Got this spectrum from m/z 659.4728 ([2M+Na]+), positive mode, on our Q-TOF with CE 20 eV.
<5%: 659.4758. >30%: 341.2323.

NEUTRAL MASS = 318.2420
FORMULA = C18H30N4O
PRECURSOR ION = C36H60N8NaO2+
